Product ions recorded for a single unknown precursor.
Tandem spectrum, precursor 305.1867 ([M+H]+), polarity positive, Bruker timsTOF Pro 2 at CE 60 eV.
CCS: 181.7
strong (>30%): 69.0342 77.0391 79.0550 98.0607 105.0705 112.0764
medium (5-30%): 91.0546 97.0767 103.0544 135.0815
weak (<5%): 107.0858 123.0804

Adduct [M+H]+ -> M = 305.1867 - 1.0073 = 304.1794 Da
Within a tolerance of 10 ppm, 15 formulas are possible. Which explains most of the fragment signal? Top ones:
C10H24N8OS +0.1 ppm, 94%
C17H24N2O3 +2.4 ppm, 100%
C11H25N6O2P +5.8 ppm, 94%
C10H21FN8O2 +7.5 ppm, 94%
Formula C17H24N2O3 matches the most product ion signal (+2.4 ppm, 7 rings plus double bonds).
Interpreting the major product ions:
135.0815 C9H11O+, loss of C8H14N2O2
112.0764 C6H10NO+, loss of C11H15NO2
105.0705 C8H9+, loss of C9H16N2O3
103.0544 C8H7+, loss of C9H18N2O3
98.0607 C5H8NO+, loss of C12H17NO2
97.0767 C5H9N2+, loss of C12H16O3
79.0550 C6H7+, loss of C11H18N2O3
77.0391 C6H5+, loss of C11H20N2O3; phenyl
69.0342 C4H5O+, loss of C13H20N2O2
Formula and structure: C17H24N2O3; Cc1ccc(C)c(OCCC(=O)NCCNC(=O)C2CC2)c1
Be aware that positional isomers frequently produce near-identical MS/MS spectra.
